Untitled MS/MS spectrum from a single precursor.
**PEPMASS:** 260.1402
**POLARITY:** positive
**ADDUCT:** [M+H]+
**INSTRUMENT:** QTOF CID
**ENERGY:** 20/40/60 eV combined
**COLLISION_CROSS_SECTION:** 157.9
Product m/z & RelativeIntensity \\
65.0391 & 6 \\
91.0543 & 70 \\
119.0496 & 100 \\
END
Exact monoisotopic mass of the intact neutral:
259.1321
What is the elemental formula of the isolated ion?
C14H18N3O2+
Which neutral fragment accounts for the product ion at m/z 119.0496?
C6H11N3O
Which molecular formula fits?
C14H17N3O2
Ring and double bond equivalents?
8
Substructures:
amide; benzene ring
Deduced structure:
Cc1noc(C(C)(C)NC(=O)c2ccccc2C)n1
